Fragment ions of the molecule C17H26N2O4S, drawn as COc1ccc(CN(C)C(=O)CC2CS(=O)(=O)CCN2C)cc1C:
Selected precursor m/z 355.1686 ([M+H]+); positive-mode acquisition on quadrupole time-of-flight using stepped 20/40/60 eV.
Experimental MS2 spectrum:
tall:
135.081 [C9H11O+]
medium:
91.054 [C7H7+]	148.043 [C5H10NO2S+]
short:
120.057 [C8H8O+]	355.169 [C17H27N2O4S+]
Ion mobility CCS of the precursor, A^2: 185.4
